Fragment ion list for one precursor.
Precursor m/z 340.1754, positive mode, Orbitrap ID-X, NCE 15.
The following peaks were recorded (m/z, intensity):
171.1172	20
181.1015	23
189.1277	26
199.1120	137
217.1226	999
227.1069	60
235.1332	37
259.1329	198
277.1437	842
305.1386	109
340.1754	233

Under [M+NH4]+, neutral M equals 340.1754 - 18.0338 = 322.1416 Da.
My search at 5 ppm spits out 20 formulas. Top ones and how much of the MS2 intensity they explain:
C17H22O6 -0.2 ppm, 78%
C11H23N4O5P +3.0 ppm, 53%
C18H18N4O2 -4.4 ppm, 52%
The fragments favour C17H22O6 (-0.2 ppm; RDBE 7).
Observed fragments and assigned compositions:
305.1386 C17H21O5+, loss of H5NO
277.1437 C16H21O4+, loss of CH5NO2
259.1329 C16H19O3+, loss of CH7NO3
217.1226 C14H17O2+, loss of C3H9NO4
199.1120 C14H15O+, loss of C3H11NO5
Product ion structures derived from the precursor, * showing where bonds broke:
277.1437 *C1C2C(=C)C(O)CC2C(=C)CCC1C(*)(O)COC(C)=O
What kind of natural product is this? Terpenoids > Sesquiterpenoids
The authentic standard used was Solstitialin A 13-acetate, C17H22O6, SMILES C=C1CCC2C(OC(=O)C2(O)COC(C)=O)C2C(=C)C(O)CC12.
